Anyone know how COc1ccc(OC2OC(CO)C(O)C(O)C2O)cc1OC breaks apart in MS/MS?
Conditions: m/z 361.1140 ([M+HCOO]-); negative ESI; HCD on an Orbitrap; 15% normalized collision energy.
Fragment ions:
LARGE: 44.9978 | MEDIUM: 161.0451, 361.1117 | SMALL: 153.0555, 315.1070
